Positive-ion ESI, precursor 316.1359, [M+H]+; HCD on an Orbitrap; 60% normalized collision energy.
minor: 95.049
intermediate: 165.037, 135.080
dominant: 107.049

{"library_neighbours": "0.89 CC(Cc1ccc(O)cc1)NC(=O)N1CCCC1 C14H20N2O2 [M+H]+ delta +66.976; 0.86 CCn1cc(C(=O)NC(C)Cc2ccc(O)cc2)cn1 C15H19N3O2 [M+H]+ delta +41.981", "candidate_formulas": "C8H19F2N7O2S (-0.9 ppm), C15H19F2NO4 (+1.3 ppm), C18H21NO2S (-2.1 ppm), C10H20ClF2N5O2 (+4.0 ppm), C11H21N7S2 (-4.3 ppm); 20 CHNOPSFCl formulas within 5 ppm", "formula": "C18H21NO2S", "diagnostic_ions": "107.049 = hydroxybenzyl", "rdbe": "9", "smiles": "CCOc1ccc(CNC(=O)c2cc3c(s2)CCCC3)cc1"}
